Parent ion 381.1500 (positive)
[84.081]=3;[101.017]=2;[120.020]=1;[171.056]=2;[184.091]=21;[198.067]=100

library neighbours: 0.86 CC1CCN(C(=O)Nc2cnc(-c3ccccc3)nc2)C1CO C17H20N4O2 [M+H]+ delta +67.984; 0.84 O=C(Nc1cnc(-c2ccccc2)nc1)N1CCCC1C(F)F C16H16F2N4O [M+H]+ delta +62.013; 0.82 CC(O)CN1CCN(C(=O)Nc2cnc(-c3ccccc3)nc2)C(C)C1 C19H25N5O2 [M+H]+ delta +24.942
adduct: [M+H]+
formula: C19H20N6OS
fragments: 198.067 C11H8N3O+, 184.091 C8H14N3S+, 84.081 C5H10N+
groups: urea, benzene ring, piperidine, thiazole, pyrimidine
smiles: O=C(Nc1cnc(-c2ccccc2)nc1)N1CCC(Nc2nccs2)CC1
name: N-(2-phenylpyrimidin-5-yl)-4-[(1,3-thiazol-2-yl)amino]piperidine-1-carboxamide
instrument: Bruker timsTOF Pro 2
collision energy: stepped 20/40/60 eV
ccs: 186.1
